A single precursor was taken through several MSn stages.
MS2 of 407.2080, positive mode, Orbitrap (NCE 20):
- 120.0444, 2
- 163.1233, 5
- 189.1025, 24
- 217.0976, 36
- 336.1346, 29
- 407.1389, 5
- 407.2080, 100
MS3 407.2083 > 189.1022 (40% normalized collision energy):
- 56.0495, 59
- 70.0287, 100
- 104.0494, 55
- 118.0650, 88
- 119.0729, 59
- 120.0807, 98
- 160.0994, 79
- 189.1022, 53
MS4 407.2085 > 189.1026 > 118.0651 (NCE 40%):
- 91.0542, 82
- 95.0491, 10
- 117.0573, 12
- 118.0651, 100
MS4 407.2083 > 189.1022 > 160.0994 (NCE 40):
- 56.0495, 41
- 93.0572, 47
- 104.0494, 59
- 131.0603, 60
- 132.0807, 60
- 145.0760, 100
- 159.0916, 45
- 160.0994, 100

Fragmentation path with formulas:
C23H27N4O3+ -(C12H14N2O2)-> C11H13N2O+ -(C3H5NO)-> C8H8N+
C23H27N4O3+ -(C12H14N2O2)-> C11H13N2O+ -(CHO)-> C10H12N2+
{"adduct": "[M+H]+", "formula": "C23H26N4O3", "smiles": "O=C(Nc1ccc(C(=O)N2CCCC2)cc1)C(=O)N1CCN(c2ccccc2)CC1"}
